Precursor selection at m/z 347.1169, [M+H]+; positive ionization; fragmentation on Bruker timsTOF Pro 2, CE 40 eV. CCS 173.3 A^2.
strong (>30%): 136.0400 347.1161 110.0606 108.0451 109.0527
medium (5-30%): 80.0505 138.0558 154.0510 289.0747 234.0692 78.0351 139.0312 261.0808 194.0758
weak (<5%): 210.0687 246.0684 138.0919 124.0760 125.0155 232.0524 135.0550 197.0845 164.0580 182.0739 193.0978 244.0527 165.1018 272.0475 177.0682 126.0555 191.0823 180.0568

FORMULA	C18H19ClN2O3
GROUPS	amide; benzene ring; pyridine; morpholine; aryl chloride
SMILES	CC1COC(c2cccc(Cl)c2)CN1C(=O)c1ccn(C)c(=O)c1
NAME	4-[2-(3-chlorophenyl)-5-methylmorpholine-4-carbonyl]-1-methyl-1,2-dihydropyridin-2-one
